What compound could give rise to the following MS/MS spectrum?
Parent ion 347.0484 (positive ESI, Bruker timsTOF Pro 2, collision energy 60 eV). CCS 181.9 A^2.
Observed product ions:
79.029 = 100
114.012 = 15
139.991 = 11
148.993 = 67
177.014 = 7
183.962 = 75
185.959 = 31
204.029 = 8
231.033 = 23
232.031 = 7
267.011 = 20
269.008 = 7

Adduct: [M+H]+
Neutral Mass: 346.0404
Precursor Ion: C14H12ClN6OS+
Fragments: 267.011 C10H8ClN4OS+; 231.033 C10H7N4OS+; 183.962 C7H3ClNOS+; 114.012 C3H4N3S+; 79.029 C4H3N2+
Formula: C14H11ClN6OS
Rdbe: 12
Groups: amide; benzene ring; aryl chloride
Smiles: c1(Sc2nncn2C)ccc(NC(=O)c2cnccn2)cc1Cl
